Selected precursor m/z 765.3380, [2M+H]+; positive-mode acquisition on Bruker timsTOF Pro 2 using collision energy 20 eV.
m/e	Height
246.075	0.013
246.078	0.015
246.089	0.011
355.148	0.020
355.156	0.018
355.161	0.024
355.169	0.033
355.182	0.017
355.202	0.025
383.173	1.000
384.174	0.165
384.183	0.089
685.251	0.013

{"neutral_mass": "382.1641", "formula": "C20H22N4O4", "smiles": "C#CCCC1(CCNC(=O)c2ccc(N3C(=O)CC(C)(C)C3=O)cc2O)N=N1", "name": "N-{2-[3-(but-3-yn-1-yl)-3H-diazirin-3-yl]ethyl}-4-(3,3-dimethyl-2,5-dioxopyrrolidin-1-yl)-2-hydroxybenzamide"}
